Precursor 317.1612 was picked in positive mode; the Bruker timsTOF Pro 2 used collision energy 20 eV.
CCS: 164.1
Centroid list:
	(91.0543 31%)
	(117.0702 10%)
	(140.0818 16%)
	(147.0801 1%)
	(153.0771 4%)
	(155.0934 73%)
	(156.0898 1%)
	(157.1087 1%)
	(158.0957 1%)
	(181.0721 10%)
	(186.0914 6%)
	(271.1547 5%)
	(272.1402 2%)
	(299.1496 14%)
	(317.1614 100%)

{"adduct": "[M+H]+", "formula": "C16H20N4O3", "smiles": "Cn1nc2n(c1=O)CCN(C(=O)C(O)CCc1ccccc1)C2"}
